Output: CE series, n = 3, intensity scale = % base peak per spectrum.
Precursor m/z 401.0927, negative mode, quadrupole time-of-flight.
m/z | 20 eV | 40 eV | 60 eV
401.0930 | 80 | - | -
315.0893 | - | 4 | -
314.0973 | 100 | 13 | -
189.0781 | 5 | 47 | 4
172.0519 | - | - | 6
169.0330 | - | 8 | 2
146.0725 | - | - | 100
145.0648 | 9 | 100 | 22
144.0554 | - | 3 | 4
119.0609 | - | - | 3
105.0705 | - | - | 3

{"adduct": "[M-H]-", "fragments": "189.0781 C9H9N4O-, 146.0725 C8H8N3-", "formula": "C18H18N4O5S", "smiles": "Cc1ccc(S(=O)(=O)Nc2cccc(-n3cn[nH]c3=O)c2C)c(C)c1C(=O)O"}
